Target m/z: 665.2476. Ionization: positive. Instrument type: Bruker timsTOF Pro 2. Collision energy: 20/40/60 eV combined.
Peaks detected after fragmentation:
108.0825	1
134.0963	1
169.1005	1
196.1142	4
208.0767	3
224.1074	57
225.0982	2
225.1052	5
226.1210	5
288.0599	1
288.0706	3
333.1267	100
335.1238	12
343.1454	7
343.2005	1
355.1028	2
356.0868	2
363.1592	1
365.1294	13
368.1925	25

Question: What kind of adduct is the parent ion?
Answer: [2M+H]+
Question: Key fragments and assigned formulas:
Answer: 333.1267 C17H21N2O3S+, 288.0706 C15H14NO3S+, 224.1074 C15H14NO+
Question: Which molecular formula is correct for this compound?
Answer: C17H20N2O3S
Question: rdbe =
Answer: 9
Question: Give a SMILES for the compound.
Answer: CCNS(=O)(=O)c1ccc(CC(=O)Nc2ccccc2C)cc1
